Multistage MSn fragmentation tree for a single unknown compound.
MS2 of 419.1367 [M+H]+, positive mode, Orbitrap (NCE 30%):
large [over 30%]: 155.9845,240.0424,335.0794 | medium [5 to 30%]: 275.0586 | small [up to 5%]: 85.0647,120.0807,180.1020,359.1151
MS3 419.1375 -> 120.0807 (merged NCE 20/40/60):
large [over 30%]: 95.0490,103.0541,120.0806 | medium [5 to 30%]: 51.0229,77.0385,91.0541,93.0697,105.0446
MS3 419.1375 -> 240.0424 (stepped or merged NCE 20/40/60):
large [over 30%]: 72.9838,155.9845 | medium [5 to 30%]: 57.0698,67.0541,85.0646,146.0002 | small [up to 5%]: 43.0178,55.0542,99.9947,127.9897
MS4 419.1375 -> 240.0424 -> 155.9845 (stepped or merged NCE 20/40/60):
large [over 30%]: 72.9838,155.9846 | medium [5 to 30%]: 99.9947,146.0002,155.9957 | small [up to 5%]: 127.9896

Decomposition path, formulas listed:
C21H24ClN2O5+ -(C13H14ClNO5)-> C8H10N+
C21H24ClN2O5+ -(C10H13NO2)-> C11H11ClNO3+ -(C5H8O)-> C6H3ClNO2+
{"formula": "C21H23ClN2O5", "smiles": "COC(=O)C(Cc1ccccc1)NC(=O)c1cnc(OC2CCOCC2)c(Cl)c1"}
